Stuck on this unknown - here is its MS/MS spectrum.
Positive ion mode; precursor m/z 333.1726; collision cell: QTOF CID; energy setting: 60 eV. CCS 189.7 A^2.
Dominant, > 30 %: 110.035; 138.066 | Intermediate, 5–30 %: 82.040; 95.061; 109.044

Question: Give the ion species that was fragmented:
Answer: [M+H]+
Question: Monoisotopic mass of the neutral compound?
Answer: 332.1649
Question: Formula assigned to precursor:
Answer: C17H22FN4O2+
Question: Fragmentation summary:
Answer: 138.066 C6H8N3O+, 110.035 C4H4N3O+, 109.044 C7H6F+, 82.040 C3H4N3+
Question: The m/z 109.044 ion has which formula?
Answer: C7H6F+
Question: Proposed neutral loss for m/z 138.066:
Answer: C11H14FNO
Question: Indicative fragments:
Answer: 109.044 = fluorobenzyl
Question: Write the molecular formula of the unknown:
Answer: C17H21FN4O2
Question: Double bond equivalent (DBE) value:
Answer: 9
Question: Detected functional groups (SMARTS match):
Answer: amide, benzene ring, pyrazole, aryl fluoride
Question: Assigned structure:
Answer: CCn1cc(NC(=O)C(=O)NCC(C)(C)c2ccc(F)cc2)cn1
